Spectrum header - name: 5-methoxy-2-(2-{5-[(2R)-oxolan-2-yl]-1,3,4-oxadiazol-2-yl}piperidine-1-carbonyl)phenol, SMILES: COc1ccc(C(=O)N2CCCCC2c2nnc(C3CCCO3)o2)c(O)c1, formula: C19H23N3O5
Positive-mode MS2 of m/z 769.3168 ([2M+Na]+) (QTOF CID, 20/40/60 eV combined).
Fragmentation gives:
[163.049,4%] C6H8N2NaO2+, [173.022,7%] C8H6NaO3+, [246.122,58%] C11H17N3NaO2+, [396.154,100%] C19H23N3NaO5+
Collision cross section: 276.1
